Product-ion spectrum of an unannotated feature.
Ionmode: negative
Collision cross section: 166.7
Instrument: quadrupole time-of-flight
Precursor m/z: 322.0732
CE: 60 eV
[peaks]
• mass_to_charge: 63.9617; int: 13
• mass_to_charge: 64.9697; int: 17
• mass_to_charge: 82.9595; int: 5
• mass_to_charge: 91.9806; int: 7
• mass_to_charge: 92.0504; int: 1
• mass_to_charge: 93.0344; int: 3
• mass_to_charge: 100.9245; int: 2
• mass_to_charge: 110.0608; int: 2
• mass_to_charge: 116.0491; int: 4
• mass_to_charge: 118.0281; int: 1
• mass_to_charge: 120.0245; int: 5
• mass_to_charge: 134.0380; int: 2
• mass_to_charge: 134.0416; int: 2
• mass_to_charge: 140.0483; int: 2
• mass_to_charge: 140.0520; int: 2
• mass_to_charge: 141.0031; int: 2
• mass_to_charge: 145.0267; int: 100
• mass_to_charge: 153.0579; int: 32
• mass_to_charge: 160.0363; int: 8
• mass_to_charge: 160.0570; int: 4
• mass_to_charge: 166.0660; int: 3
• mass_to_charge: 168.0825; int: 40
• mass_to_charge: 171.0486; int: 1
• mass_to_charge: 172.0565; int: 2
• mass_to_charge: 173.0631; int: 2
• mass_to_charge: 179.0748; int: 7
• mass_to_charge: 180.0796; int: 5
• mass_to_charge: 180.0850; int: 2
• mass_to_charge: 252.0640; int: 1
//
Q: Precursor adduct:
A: [M-H]-
Q: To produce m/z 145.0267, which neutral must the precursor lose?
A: C6H11NO3S
Q: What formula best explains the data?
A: C13H16F3NO3S
Q: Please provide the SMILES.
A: C1COCCC1CNS(=O)(=O)c1ccccc1C(F)(F)F
